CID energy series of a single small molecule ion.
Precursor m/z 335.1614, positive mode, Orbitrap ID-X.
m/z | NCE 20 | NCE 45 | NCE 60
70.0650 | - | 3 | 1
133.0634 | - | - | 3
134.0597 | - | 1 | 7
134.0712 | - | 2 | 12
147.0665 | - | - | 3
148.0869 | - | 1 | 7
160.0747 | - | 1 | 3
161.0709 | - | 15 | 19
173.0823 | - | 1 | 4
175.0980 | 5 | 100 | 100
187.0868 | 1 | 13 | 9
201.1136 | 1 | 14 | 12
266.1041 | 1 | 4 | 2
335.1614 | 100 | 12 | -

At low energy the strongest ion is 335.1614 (C18H19N6O+), but at high energy 175.0980 (C9H11N4+) outgrows it.
Q: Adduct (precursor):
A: [M+H]+
Q: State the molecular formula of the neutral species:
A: C18H18N6O
Q: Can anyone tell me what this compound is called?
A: 2-(4-{3-methyl-3H-imidazo[4,5-b]pyridin-2-yl}piperazin-1-yl)-1,3-benzoxazole
Q: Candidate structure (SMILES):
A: Cn1c(N2CCN(c3nc4ccccc4o3)CC2)nc2cccnc21
